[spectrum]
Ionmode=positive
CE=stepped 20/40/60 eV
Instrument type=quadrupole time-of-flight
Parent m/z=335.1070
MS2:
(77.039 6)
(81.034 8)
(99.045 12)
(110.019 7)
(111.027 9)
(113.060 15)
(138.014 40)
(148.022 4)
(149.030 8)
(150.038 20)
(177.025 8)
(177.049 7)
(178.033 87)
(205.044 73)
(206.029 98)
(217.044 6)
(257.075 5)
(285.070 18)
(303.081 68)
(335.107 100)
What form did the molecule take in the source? [M+H]+. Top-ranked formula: C16H18N2O4S. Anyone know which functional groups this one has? ester; amide; methoxy; furan; thiazole. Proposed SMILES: C(=O)(OC)C1(CNC(=O)Cc2nc(-c3ccco3)c(C)s2)CC1. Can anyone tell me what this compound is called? methyl 1-({2-[4-(furan-2-yl)-5-methyl-1,3-thiazol-2-yl]acetamido}methyl)cyclopropane-1-carboxylate.
